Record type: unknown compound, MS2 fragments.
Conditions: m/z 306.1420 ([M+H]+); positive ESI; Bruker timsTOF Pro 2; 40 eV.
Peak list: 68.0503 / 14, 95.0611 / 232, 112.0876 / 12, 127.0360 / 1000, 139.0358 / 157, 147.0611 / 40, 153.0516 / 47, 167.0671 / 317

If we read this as [M+H]+, the neutral should be 306.1420 - 1.0073 = 305.1347 Da.
formula_candidates=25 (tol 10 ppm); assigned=C16H17F2N3O; error=+2.5 ppm; rdbe=9
Peak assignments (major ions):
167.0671 C10H9F2+, loss of C6H9N3O
153.0516 C9H7F2+, loss of C7H11N3O
139.0358 C8H5F2+, loss of C8H13N3O
127.0360 C7H5F2+, loss of C9H13N3O
Fragment-to-structure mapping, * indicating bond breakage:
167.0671 *C1(c2c(F)cccc2F)CCC1
Solution: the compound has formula C16H17F2N3O and SMILES O=C(NCCc1cn[nH]c1)C1(c2c(F)cccc2F)CCC1.
